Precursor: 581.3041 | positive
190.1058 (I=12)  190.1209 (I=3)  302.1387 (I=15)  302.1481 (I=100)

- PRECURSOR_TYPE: [2M+Na]+
- Chemical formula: C14H21N3O3
- Elemental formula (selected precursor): C28H42N6NaO6+
- Predicted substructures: amide; methoxy; tertiary amine; pyridine; pyrrolidine
- Structure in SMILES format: COc1cccc(CNC(=O)C2CC(OC)CN2C)n1
- Putative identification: (2S,4S)-4-methoxy-N-[(6-methoxypyridin-2-yl)methyl]-1-methylpyrrolidine-2-carboxamide
- MS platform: Bruker timsTOF Pro 2
- CE: stepped 20/40/60 eV
- Collision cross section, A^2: 238.4
